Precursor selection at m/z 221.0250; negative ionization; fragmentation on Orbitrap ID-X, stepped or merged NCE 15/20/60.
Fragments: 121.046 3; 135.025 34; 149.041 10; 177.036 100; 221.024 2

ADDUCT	[M-H]-
NEUTRAL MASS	222.0328
CANDIDATE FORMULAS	C7H6N6OS (-0.5 ppm), C7H12ClN2O2P (-1.0 ppm), C6H8ClFN4O2 (+1.3 ppm), C11H7FO4 (-2.5 ppm); 9 CHNOPSFCl formulas within 5 ppm
FORMULA	C11H7FO4
NEUTRAL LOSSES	CO2 (carbon dioxide) to 177.036
SMILES	Cc1c(C(=O)O)c(=O)oc2cc(F)ccc12
NAME	7-fluoro-4-methyl-2-oxo-2H-chromene-3-carboxylic acid
